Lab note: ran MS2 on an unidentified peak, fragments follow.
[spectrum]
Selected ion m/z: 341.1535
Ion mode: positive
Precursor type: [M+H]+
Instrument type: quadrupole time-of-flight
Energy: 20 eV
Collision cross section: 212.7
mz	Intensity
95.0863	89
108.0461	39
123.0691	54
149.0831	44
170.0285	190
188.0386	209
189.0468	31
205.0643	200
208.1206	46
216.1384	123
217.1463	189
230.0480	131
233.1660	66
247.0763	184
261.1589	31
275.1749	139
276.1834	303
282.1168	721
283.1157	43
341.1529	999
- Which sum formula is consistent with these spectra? C16H24N2O4S
- Identity: 2-acetyl-5,5-dioxo-N-{spiro[3.3]heptan-2-yl}-5lambda6-thia-2-azaspiro[3.4]octane-8-carboxamide
- Enter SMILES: CC(=O)N1CC2(C1)C(C(=O)NC1CC3(CCC3)C1)CCS2(=O)=O
